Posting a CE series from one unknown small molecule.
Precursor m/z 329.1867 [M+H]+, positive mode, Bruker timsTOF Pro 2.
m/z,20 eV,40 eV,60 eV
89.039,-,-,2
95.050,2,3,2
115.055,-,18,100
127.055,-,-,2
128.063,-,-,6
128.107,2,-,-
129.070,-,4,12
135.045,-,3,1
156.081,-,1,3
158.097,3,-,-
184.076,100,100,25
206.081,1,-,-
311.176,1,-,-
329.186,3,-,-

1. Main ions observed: 184.076 C12H10NO+
2. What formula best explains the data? C19H24N2O3
3. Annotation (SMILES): Cn1c(C(=O)NCC(O)C2CCOCC2)ccc1-c1ccccc1
4. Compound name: N-[2-hydroxy-2-(oxan-4-yl)ethyl]-1-methyl-5-phenyl-1H-pyrrole-2-carboxamide
